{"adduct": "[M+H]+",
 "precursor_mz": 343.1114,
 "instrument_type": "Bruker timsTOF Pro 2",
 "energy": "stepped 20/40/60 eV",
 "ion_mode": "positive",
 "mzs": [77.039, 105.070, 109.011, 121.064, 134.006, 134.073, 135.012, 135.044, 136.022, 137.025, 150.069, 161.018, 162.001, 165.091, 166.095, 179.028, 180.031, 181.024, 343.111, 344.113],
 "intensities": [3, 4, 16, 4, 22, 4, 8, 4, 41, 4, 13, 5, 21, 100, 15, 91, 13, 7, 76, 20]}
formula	C18H18N2O3S
smiles	COc1ccc(C(C)NC(=O)c2ccc3ncsc3c2)cc1OC
